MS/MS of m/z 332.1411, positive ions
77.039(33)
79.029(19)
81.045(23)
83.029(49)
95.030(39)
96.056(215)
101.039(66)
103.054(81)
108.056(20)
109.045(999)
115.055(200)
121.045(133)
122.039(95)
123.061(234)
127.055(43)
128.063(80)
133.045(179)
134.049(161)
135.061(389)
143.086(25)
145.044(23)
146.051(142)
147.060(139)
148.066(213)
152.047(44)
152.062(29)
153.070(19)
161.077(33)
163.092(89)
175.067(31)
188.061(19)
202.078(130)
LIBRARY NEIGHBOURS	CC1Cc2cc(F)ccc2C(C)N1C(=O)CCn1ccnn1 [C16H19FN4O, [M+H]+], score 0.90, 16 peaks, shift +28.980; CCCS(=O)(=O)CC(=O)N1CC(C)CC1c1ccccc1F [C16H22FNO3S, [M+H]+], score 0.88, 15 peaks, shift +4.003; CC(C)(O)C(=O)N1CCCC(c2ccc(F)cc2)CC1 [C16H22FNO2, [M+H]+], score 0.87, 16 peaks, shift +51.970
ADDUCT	[M+H]+
FORMULA	C17H18FN3O3
FRAGMENTS	202.078 C11H9FN3+, 147.060 C10H8F+, 146.051 C10H7F+, 133.045 C9H6F+, 123.061 C8H8F+, 121.045 C8H6F+, 109.045 C7H6F+, 96.056 C4H6N3+
DIAGNOSTIC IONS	109.045 = fluorobenzyl
GROUPS	carboxylic acid; amide; benzene ring; pyrazole; aryl fluoride
SMILES	Fc1ccc(C2(C(=O)Nc3ccn(CC(=O)O)n3)CC2(C)C)cc1
INSTRUMENT	Bruker timsTOF Pro 2
COLLISION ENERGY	60 eV
CCS	180.7
